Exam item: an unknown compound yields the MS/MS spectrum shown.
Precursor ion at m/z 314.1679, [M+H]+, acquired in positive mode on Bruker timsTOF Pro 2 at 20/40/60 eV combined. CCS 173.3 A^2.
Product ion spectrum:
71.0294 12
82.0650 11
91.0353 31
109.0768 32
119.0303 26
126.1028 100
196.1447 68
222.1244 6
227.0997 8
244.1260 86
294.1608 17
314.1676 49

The [M+H]+ assignment implies a neutral mass of 314.1679 - 1.0073 = 313.1606 Da.
Of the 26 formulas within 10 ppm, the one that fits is C15H21F2N3O2 (+1.4 ppm, RDBE 6).
Here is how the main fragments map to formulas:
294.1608 C15H21FN3O2+, loss of hydrogen fluoride (FH)
244.1260 C11H16F2N3O+, loss of C4H6O
196.1447 C10H18N3O+, loss of C5H4F2O
126.1028 C6H12N3+, loss of C9H10F2O2
119.0303 C5H5F2O+, loss of C10H17N3O
91.0353 C4H5F2+, loss of C11H17N3O2
71.0294 C4H4F+, loss of C11H18FN3O2
These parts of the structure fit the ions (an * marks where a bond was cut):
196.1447 *N1CCC(c2noc(C(C)C)n2)CC1
119.0303 *C(=O)C1CC1C(F)F
91.0353 *C1CC1C(F)F
Assigned: 1-[(1S,2S)-2-(difluoromethyl)cyclopropanecarbonyl]-4-[5-(propan-2-yl)-1,2,4-oxadiazol-3-yl]piperidine / C15H21F2N3O2 / CC(C)c1nc(C2CCN(C(=O)C3CC3C(F)F)CC2)no1
